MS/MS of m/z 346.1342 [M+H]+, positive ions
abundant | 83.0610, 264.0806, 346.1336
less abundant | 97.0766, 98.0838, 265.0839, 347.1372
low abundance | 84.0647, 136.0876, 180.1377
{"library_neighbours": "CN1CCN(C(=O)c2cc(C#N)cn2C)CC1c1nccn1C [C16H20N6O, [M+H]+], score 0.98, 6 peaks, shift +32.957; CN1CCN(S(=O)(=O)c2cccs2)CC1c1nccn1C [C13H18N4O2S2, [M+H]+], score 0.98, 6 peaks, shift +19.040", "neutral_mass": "345.1259", "formula": "C16H19N5O2S", "smiles": "c1ccc(S(=O)(=O)N2CCN(C)C(c3nccn3C)C2)cc1C#N", "instrument": "Bruker timsTOF Pro 2", "collision_energy": "20 eV", "ccs": "181.4"}
